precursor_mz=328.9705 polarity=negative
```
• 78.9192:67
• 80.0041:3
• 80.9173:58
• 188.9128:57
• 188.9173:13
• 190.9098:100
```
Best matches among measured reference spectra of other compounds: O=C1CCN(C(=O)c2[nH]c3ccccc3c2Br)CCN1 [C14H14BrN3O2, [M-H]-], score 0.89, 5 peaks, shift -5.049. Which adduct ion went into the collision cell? [M-H]-. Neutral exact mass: 329.9771. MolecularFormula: C12H12BrClN2O2. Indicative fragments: 78.9192 = bromide. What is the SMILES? CC(=O)N1CC(NC(=O)c2cccc(Br)c2Cl)C1. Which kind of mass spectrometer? Bruker timsTOF Pro 2. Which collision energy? 20 eV. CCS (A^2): 167.0.
